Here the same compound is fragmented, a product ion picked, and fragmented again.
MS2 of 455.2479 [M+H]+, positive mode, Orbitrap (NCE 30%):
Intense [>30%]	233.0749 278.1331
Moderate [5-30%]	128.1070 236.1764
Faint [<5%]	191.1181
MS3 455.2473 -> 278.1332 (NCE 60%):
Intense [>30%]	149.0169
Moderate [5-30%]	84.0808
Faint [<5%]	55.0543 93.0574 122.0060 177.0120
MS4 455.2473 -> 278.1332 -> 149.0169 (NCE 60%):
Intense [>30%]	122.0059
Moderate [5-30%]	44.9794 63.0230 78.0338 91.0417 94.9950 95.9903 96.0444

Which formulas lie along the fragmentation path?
C25H35N4O2S+ -(C11H15NO)-> C14H20N3OS+ -(C7H15NO)-> C7H5N2S+
Question: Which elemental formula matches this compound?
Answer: C25H34N4O2S
Question: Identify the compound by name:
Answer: Tenovin-6
Question: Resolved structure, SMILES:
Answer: C(CCN(C)C)CC(=O)Nc1ccc(NC(=S)NC(=O)c2ccc(C(C)(C)C)cc2)cc1
